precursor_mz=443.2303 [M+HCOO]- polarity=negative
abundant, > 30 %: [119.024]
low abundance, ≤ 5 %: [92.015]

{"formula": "C22H30N4O3", "smiles": "CC(=O)N1CCC(CCC(=O)NC2CCC(Oc3ccc(C#N)cn3)CC2)CC1", "instrument": "Bruker timsTOF Pro 2", "collision_energy": "60 eV", "ccs": "219.2"}
